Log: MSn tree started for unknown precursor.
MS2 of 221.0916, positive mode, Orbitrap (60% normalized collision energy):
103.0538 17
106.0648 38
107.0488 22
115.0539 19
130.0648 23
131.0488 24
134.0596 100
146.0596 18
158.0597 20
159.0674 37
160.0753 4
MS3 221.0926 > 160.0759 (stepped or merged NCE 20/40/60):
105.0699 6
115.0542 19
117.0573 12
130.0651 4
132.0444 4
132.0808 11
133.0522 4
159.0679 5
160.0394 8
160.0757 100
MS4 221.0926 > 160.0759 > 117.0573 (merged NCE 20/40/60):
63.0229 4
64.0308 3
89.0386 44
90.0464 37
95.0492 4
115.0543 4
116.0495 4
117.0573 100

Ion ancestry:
C11H13N2O3+ -(CH3NO2)-> C10H10NO+ -(C2H3O)-> C8H7N+
Question: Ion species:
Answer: [M+H]+
Question: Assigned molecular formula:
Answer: C11H12N2O3
Question: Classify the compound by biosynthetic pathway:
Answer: Amino acids and Peptides / Small peptides
Question: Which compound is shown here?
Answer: 5-hydroxy-L-tryptophan
Question: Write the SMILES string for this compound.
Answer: NC(Cc1c[nH]c2ccc(O)cc12)C(=O)O
Question: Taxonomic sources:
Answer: Homo sapiens
